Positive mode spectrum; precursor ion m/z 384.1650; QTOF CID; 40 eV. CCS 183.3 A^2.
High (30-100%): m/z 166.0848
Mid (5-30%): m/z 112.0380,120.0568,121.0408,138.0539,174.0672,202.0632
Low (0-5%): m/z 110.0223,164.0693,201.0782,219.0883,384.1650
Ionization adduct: [M+H]+
Proposed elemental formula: C17H20F3N5O2
For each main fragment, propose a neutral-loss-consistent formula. 166.0848 C7H11F3N+, 164.0693 C7H9F3N+, 112.0380 C3H5F3N+, 110.0223 C3H3F3N+
Annotated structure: O=C(CCc1nc(-c2ccncc2)no1)NC1CCN(CC(F)(F)F)CC1
Compound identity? 3-[3-(pyridin-4-yl)-1,2,4-oxadiazol-5-yl]-N-[1-(2,2,2-trifluoroethyl)piperidin-4-yl]propanamide
